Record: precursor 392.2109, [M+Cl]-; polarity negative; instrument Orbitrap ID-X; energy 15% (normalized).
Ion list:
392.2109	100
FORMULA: C21H31N3O2
RDBE: 8
